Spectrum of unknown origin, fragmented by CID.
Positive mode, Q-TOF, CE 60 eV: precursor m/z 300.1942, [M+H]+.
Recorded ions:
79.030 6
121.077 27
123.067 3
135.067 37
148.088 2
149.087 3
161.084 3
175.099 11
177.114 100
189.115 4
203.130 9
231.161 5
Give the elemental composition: C15H21N7. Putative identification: 4-(pyrrolidin-1-yl)-6-[4-(1H-1,2,4-triazol-1-yl)piperidin-1-yl]pyrimidine. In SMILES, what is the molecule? c1nc(N2CCCC2)cc(N2CCC(n3cncn3)CC2)n1.
